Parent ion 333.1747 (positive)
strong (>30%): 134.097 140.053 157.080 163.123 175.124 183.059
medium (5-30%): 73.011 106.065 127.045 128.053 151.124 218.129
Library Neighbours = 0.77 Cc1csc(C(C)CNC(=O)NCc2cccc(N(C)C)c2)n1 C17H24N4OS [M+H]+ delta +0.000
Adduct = [M+H]+
Formula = C17H24N4OS
Fragments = 183.059 C8H11N2OS+, 175.124 C11H15N2+, 140.053 C7H10NS+
Smiles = Cc1cnc(C(C)CNC(=O)NCc2cccc(N(C)C)c2)s1
Instrument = Bruker timsTOF Pro 2
Collision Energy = 20/40/60 eV combined
Ccs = 179.4
